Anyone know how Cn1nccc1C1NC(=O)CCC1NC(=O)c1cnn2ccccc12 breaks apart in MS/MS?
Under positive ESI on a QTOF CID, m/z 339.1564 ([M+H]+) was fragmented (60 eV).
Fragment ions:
dominant [30-100%]: 117.045 145.040
intermediate [5-30%]: 90.034
minor [0-5%]: 78.034 119.061 136.087
